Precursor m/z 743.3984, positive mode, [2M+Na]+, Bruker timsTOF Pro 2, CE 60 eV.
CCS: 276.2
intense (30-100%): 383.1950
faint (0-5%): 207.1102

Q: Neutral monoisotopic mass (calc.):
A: 360.2049
Q: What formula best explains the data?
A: C20H28N2O4
Q: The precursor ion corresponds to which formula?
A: C40H56N4NaO8+
Q: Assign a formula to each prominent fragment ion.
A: 383.1950 C20H28N2NaO4+
Q: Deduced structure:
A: COC(=O)CC(NC(=O)C(C)NC(=O)C1CCCC1)c1ccc(C)cc1
